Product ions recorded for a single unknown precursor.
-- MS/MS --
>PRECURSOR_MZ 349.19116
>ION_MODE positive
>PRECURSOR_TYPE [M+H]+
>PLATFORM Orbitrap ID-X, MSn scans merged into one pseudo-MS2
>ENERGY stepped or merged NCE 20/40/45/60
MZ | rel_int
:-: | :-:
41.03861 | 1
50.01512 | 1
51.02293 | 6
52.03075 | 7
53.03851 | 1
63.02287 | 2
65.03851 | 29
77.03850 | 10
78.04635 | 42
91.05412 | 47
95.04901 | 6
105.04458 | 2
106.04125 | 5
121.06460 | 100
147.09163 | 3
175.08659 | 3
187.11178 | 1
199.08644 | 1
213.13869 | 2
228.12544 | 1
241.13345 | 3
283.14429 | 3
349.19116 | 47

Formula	C22H24N2O2
Smiles	COc1cccc(CN2C(=O)C3CCCC3=Nc3cc(C)c(C)cc32)c1
